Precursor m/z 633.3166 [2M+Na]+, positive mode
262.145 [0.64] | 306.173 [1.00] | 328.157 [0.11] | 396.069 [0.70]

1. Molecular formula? C17H23NO4
2. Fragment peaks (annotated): 262.145 C15H20NO3+
3. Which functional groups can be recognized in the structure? amide; methoxy; benzene ring
4. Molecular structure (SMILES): COCC(=O)NCC1(c2ccc3c(c2)OCCO3)CCCC1
5. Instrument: Bruker timsTOF Pro 2
6. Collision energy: stepped 20/40 eV
7. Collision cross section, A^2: 240.3
